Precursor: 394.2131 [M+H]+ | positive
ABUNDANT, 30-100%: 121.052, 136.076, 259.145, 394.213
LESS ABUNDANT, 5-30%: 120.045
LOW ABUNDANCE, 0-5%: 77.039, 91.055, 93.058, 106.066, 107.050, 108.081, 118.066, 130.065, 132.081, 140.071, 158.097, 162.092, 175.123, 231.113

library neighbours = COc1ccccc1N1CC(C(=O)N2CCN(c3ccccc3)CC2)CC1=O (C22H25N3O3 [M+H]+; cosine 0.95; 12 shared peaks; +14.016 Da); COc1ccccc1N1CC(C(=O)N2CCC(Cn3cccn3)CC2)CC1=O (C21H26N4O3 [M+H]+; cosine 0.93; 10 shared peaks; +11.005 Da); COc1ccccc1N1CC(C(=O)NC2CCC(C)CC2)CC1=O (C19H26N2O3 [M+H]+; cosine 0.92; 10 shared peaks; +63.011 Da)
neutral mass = 393.2052
formula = C23H27N3O3
smiles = COc1ccccc1N1CC(C(=O)N2CCCN(c3ccccc3)CC2)CC1=O
instrument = Bruker timsTOF Pro 2
collision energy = 20/40/60 eV combined
ccs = 188.3
